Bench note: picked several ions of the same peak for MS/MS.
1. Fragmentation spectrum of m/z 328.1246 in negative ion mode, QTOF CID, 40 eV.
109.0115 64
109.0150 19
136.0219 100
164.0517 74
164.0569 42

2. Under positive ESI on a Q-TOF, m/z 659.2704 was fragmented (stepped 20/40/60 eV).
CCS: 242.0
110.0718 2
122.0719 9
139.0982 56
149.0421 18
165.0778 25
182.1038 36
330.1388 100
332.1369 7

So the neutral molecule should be 329.1319 from 328.1246 as [M-H]-; 329.1316 from 659.2704 as [2M+H]+.
formula	C16H19N5OS
fragments	from the [2M+H]+ precursor, 330.1388 C16H20N5OS+; 182.1038 C7H12N5O+; 165.0778 C7H9N4O+; 149.0421 C9H9S+; 139.0982 C6H11N4+
smiles	O=C(NCc1nnc2n1CCC2)NC1CCSc2ccccc21
